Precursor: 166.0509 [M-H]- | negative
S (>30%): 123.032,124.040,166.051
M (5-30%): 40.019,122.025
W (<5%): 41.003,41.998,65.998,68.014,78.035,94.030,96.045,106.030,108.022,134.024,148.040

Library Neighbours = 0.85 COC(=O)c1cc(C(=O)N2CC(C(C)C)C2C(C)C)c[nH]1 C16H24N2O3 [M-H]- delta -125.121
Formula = C8H9NO3
Fragments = 124.040 C6H6NO2-, 123.032 C6H5NO2-, 40.019 C2H2N-
Neutral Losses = C2H2O (ketene) to 124.040
Diagnostic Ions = 41.998 = cyanate
Name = 3-Hydroxyacetaminophen
Smiles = CC(=O)Nc1ccc(O)c(O)c1
Instrument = Orbitrap ID-X, MSn scans merged into one pseudo-MS2
Collision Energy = stepped or merged NCE 20/30/40/60
